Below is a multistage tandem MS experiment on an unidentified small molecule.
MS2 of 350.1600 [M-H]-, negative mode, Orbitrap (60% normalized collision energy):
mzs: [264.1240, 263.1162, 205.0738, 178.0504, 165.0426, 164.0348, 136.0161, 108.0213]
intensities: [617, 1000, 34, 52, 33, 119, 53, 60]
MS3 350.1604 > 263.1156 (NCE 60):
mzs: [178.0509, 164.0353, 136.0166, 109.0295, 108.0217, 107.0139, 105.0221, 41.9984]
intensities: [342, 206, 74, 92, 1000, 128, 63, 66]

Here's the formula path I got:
C18H24NO6- -(C4H7O2)-> C14H17NO4-
- What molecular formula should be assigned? C18H25NO6
- What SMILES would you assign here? CCOc1cc(C(=O)N(C)CC2CCCCO2)ccc1OCC(=O)O
